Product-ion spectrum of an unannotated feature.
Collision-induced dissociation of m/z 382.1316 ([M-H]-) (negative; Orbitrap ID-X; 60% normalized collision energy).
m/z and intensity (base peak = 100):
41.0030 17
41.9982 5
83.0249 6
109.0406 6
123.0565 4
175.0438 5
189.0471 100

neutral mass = 383.1394
precursor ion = C19H17FN5O3-
diagnostic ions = 41.9982 = cyanate
formula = C19H18FN5O3
groups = amide, benzene ring, pyrimidine, aryl fluoride
smiles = Cc1cc(=O)n(CC(=O)NCCn2nc(-c3ccc(F)cc3)ccc2=O)cn1
